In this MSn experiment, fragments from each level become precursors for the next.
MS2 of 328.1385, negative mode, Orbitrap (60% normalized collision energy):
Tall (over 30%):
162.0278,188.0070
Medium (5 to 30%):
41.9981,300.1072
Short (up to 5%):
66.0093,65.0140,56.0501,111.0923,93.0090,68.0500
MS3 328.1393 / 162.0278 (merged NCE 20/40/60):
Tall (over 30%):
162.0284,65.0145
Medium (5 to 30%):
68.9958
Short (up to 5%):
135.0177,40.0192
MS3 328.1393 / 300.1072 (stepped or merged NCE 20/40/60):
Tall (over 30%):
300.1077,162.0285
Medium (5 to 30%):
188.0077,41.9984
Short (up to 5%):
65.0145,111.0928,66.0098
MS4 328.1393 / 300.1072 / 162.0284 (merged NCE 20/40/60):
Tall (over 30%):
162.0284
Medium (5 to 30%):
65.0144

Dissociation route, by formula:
C14H17F3N5O-, minus C9H14N2O gives C5H3F3N3-
C14H17F3N5O-, minus C2H4 gives C12H13F3N5O-, minus C7H10N2O gives C5H3F3N3-
Adduct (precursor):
[M-H]-
What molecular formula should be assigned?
C14H18F3N5O
Which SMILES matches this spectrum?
O=C(Nc1cc(C(F)(F)F)ncn1)N1CCN(C2CCC2)CC1
Compound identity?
4-cyclobutyl-N-[6-(trifluoromethyl)pyrimidin-4-yl]piperazine-1-carboxamide
